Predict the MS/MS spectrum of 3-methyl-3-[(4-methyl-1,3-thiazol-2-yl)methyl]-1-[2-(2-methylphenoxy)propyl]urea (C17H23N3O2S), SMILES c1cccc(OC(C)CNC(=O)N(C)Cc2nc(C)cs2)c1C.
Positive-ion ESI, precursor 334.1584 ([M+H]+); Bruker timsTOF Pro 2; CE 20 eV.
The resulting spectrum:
143.0644:999 100.0217:196 112.0220:71 145.0606:51 226.1015:29
Ion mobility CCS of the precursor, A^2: 178.1
